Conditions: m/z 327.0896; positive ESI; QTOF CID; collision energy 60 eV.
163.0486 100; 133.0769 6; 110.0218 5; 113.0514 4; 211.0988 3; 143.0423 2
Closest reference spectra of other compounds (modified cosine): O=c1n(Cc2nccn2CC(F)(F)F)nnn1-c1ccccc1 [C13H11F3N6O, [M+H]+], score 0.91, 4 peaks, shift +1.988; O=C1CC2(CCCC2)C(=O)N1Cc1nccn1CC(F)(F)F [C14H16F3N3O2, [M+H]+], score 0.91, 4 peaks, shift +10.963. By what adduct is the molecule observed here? [M+H]+. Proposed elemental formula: C14H13F3N4S. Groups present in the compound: thioether, benzene ring, imidazole, trifluoromethyl. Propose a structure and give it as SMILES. Cc1ccc2[nH]c(SCc3nccn3CC(F)(F)F)nc2c1.
